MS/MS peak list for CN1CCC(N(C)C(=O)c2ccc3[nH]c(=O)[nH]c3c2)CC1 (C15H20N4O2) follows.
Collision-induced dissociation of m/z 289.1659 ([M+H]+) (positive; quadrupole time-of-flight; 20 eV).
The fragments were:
mz;INTENSITY;Annotation
98.097;733;C6H12N+
129.139;171;C7H17N2+
161.035;611;C8H5N2O2+
289.166;999;C15H21N4O2+
CCS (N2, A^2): 172.9
